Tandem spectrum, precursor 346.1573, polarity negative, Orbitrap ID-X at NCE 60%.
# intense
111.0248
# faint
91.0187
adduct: [M-H]-
candidate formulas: C18H22FN3O3 (+0.2 ppm), C21H21N3O2 (+3.5 ppm), C13H22F5N3O2 (+3.9 ppm); 24 CHNOPSFCl formulas within 5 ppm
formula: C18H22FN3O3
groups: amide; alcohol; benzene ring; imidazole; aryl fluoride
smiles: O=C(CCOc1ccccc1F)NC1CC(Cn2ccnc2)CC1O
name: rac-3-(2-fluorophenoxy)-N-[(1R,2R)-2-hydroxy-4-[(1H-imidazol-1-yl)methyl]cyclopentyl]propanamide
